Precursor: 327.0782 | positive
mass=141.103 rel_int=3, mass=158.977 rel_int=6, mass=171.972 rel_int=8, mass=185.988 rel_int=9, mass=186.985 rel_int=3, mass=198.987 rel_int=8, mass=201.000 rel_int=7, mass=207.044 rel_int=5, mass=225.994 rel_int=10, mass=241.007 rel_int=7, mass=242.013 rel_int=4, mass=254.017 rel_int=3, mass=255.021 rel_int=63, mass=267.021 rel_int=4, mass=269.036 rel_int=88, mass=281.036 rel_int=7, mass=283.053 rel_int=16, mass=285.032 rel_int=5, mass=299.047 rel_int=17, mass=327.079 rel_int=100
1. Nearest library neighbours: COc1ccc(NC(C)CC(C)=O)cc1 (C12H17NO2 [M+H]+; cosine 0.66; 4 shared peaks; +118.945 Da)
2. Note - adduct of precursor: [M+H]+
3. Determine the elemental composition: C14H16Cl2N4O
4. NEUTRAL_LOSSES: C2H4 (ethylene) to 299.047
5. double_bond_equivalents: 8
6. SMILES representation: Cn1c(-c2ccc(Cl)cc2Cl)nnc1N1CCCOCC1
7. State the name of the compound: 4-[5-(2,4-dichlorophenyl)-4-methyl-4H-1,2,4-triazol-3-yl]-1,4-oxazepane
8. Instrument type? Bruker timsTOF Pro 2
9. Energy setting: 40 eV
10. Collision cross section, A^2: 171.7
